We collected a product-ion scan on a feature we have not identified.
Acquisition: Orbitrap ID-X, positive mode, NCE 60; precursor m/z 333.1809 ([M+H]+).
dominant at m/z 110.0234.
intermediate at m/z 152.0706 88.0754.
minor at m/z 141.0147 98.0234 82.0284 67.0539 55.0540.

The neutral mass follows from [M+H]+ as 333.1809 - 1.0073 = 332.1736 Da.
A 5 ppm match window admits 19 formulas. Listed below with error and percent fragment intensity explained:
C18H24N2O4 0.0 ppm, 99%
C11H24N8O2S -2.0 ppm, 99%
C13H25ClN6O2 +2.6 ppm, 99%
C12H25N6O3P +3.2 ppm, 99%
Candidate C18H24N2O4 preferred (0.0 ppm, RDBE 8); candidates such as C11H24N8O2S achieve the same coverage only with more heteroatom kinds.
Given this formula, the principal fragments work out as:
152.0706 C8H10NO2+, loss of C10H15NO2
98.0234 C4H4NO2+, loss of C14H21NO2
88.0754 C4H10NO+, loss of C14H15NO3
55.0540 C4H7+, loss of C14H18N2O4
ID: CCCC(C(=O)N1CCOCC1)N1C(=O)C2C3C=CC(C3)C2C1=O  FORMULA: C18H24N2O4
